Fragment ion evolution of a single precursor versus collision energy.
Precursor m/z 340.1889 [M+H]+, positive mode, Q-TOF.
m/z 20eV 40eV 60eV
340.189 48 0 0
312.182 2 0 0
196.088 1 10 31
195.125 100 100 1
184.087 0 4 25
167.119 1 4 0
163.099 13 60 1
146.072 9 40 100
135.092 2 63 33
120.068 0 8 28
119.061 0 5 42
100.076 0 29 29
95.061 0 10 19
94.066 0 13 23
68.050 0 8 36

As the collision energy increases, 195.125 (C9H15N4O+) gives way to 146.072 (C8H8N3+) as the dominant ion.
Question: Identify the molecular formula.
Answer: C17H21N7O
Question: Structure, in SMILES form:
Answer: COC1CC(c2nc(-c3cccnc3)c[nH]2)N(Cc2cn(C)nn2)C1
